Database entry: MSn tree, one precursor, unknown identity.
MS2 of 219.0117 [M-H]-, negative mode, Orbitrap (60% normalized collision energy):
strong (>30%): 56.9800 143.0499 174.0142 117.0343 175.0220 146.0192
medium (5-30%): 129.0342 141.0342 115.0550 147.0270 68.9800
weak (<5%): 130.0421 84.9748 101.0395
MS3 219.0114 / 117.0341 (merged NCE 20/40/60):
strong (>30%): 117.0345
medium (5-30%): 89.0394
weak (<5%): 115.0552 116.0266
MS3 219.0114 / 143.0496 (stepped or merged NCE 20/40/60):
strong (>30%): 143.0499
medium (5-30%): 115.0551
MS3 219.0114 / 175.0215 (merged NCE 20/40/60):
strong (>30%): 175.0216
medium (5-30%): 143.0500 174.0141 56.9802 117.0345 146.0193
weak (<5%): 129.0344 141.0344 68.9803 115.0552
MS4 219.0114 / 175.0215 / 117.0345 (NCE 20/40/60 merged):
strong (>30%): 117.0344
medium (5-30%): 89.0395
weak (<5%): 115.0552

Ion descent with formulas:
C11H7O3S-, minus CO2 gives C10H7OS-, minus C2H2S gives C8H5O-
1. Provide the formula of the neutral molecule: C11H8O3S
2. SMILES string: O=C(O)c1ccc(-c2ccc(O)cc2)s1
